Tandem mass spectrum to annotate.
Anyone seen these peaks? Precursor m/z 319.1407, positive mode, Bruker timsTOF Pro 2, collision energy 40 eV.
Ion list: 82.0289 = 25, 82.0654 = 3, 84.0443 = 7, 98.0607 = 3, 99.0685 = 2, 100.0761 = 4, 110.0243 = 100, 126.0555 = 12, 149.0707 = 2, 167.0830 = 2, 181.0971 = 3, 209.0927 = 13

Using [M+H]+, the arithmetic 319.1407 - 1.0073 gives 318.1334 Da for M.
43 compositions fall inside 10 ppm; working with C15H18N4O4 (+1.9 ppm; RDBE 9).
Peak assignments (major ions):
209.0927 C10H13N2O3+, loss of C5H6N2O
126.0555 C6H8NO2+, loss of C9H11N3O2
110.0243 C5H4NO2+, loss of C10H15N3O2
100.0761 C5H10NO+, loss of C10H9N3O3; methylene-morpholinium
84.0443 C4H6NO+, loss of C11H13N3O3
82.0654 C5H8N+, loss of C10H11N3O4
82.0289 C4H4NO+, loss of C11H15N3O3
Give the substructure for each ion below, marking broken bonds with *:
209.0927 *C1C(C)OCCN1C(=O)c1cc(C)no1
126.0555 *C(=O)N1CCOC(C)C1*
110.0243 *C(=O)c1cc(C)no1
100.0761 *C1C(C)OCCN1*
Pretty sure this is Cc1cc(C(=O)N2CCOC(C)C2c2nc(C3CC3)no2)on1 - formula checks out as C15H18N4O4.
